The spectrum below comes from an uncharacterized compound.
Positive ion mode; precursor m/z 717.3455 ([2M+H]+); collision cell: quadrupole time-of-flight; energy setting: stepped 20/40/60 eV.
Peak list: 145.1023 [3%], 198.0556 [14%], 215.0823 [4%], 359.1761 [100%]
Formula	C23H22N2O2
Name	3-[4-(3-benzyl-3-methylazetidine-1-carbonyl)phenoxy]pyridine
Smiles	c1cc(C(=O)N2CC(C)(Cc3ccccc3)C2)ccc1Oc1cccnc1
